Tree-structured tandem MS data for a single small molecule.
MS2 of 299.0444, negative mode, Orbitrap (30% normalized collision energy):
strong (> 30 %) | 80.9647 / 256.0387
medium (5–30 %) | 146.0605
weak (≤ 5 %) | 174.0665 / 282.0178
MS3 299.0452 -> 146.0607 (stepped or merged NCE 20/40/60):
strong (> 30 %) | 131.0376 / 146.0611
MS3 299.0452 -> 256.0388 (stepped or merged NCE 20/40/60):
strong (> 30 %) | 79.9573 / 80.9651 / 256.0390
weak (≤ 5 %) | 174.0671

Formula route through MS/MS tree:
C10H11N4O5S- -(CH3N3O4S)-> C9H8NO-
C10H11N4O5S- -(CHNO)-> C9H10N3O4S-
adduct: [M-H]-
formula: C10H12N4O5S
smiles: CN1c2cc(O)c(N=NC(N)=O)cc2CC1S(=O)(=O)O
name: Carbazochrome sulfonic acid
